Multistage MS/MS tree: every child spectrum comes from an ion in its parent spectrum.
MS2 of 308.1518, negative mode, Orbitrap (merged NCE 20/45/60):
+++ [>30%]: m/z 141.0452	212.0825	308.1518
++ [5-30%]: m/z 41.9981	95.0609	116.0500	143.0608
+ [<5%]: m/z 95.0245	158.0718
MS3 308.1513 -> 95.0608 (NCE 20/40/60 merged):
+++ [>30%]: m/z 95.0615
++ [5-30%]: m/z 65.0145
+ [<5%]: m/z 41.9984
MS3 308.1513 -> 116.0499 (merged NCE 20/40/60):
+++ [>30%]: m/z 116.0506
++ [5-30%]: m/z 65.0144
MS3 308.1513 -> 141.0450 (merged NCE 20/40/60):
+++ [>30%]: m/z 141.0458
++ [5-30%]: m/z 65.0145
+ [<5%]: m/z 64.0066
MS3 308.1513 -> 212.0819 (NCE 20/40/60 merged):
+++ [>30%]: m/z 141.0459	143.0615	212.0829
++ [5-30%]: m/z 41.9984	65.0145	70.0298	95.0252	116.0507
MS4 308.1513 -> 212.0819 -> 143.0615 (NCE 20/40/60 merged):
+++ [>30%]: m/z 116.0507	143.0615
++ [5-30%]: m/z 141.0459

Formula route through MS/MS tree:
C17H18N5O- -(C12H11N3O)-> C5H7N2-
C17H18N5O- -(C9H12N4O)-> C8H6N-
C17H18N5O- -(C8H13N3O)-> C9H5N2-
C17H18N5O- -(C5H8N2)-> C12H10N3O- -(C3H3NO)-> C9H7N2-
1. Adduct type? [M-H]-
2. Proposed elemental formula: C17H19N5O
3. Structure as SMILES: Cc1cc(C)n(CCC(=O)NN=Cc2c[nH]c3ccccc23)n1
